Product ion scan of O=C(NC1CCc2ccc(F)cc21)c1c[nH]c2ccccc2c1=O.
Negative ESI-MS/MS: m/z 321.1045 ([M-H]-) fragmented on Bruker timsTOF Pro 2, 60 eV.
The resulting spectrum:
Mz: 102.035 int: 4
Mz: 115.043 int: 12
Mz: 143.037 int: 4
Mz: 144.046 int: 100
Mz: 169.041 int: 16
CCS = 178.1
